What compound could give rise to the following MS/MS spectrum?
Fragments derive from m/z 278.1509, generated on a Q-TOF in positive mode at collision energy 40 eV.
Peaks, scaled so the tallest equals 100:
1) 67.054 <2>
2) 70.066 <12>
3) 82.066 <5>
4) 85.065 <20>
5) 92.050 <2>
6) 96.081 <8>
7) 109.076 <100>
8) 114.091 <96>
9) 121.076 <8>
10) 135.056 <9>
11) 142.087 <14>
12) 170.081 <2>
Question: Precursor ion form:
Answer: [M+H]+
Question: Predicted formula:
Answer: C14H19N3O3
Question: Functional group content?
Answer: amide; lactam; alcohol; pyridine
Question: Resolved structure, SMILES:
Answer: Cc1ccc(NC(=O)CN2CCCCC(O)C2=O)cn1
